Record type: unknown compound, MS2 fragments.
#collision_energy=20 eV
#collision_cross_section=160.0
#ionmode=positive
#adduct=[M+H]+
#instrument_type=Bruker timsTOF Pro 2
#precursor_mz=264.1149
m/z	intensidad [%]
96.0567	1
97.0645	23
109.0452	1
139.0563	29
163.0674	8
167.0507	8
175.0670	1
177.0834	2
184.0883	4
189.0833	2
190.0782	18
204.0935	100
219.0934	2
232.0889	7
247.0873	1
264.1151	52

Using [M+H]+, the arithmetic 264.1149 - 1.0073 gives 263.1076 Da for M.
We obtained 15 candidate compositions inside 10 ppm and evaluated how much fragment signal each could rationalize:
C14H18NO2P +0.4 ppm, 81%
C13H14FN3O2 +2.4 ppm, 100%
C8H17N5O3S +9.2 ppm, 82%
Assigning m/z 109.0452 as C7H6F+ works for C13H14FN3O2; the same peak has no subformula in C8H17N5O3S.
C13H14FN3O2 is favoured by the fragmentation data (+2.4 ppm; RDBE 8).
Reading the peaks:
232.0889 C12H11FN3O+, loss of methanol (CH4O)
204.0935 C11H11FN3+, loss of C2H4O2
190.0782 C10H9FN3+, loss of C3H6O2
167.0507 C9H8FO2+, loss of C4H7N3
139.0563 C8H8FO+, loss of C5H7N3O
Fragment-to-structure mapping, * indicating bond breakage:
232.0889 *C(=O)C(Nc1cnn(C)c1)c1ccccc1F
204.0935 *C(Nc1cnn(C)c1)c1ccccc1F
190.0782 *C(Nc1cnn(*)c1)c1ccccc1F
167.0507 *C(C(=O)OC)c1ccccc1F
Confirmed: COC(=O)C(Nc1cnn(C)c1)c1ccccc1F (C13H14FN3O2).
